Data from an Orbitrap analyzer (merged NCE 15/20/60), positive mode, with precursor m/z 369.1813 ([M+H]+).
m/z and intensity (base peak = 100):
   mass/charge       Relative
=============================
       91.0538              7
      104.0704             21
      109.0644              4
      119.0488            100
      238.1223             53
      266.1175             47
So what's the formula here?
C21H24N2O4
Best-matching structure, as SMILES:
COC(=O)CCNC(=O)C(Cc1ccccc1)NC(=O)c1ccc(C)cc1
